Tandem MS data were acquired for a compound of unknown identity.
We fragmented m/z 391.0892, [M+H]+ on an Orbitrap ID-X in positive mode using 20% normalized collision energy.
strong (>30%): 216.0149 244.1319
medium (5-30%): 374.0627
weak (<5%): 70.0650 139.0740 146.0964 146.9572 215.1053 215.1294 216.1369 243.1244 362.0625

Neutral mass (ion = [M+H]+): 391.0892 - 1.0073 = 390.0819 Da.
Against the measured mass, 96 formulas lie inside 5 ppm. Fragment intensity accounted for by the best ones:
C17H18N4O3S2 -0.3 ppm, 100%
C13H15FN4O9 -1.0 ppm, 100%
C9H20ClFN8O2S2 -1.0 ppm, 100%
C16H18Cl2F2N4O -1.7 ppm, 100%
C12H19ClN8OS2 +1.9 ppm, 100%
The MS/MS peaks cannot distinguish C17H18N4O3S2 from C13H15FN4O9. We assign C17H18N4O3S2 (-0.3 ppm error, RDBE 11).
Proposed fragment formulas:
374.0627 C17H16N3O3S2+, loss of ammonia (H3N)
216.0149 C8H10NO2S2+, loss of C9H9N3O
215.1294 C12H15N4+, loss of C5H4O3S2
146.9572 C4H3O2S2+, loss of C13H16N4O
Annotated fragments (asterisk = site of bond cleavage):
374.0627 *Cc1ccc(-c2noc(C3CCCN3S(=O)(=O)c3cccs3)n2)cc1
216.0149 *C1CCCN1S(=O)(=O)c1cccs1
146.9572 *S(=O)(=O)c1cccs1
Everything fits NCc1ccc(-c2noc(C3CCCN3S(=O)(=O)c3cccs3)n2)cc1, a C17H18N4O3S2 molecule.
